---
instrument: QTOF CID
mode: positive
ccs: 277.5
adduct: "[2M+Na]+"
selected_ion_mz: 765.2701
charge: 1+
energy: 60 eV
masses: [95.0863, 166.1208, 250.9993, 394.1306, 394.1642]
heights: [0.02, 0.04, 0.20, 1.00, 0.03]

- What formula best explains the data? C17H25NO6S
- Suggested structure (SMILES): COc1ccc(S(=O)(=O)NC2C(C)C(OC)C2(C)C)c(CC(=O)O)c1
- Identified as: 2-{5-methoxy-2-[(3-methoxy-2,2,4-trimethylcyclobutyl)sulfamoyl]phenyl}acetic acid
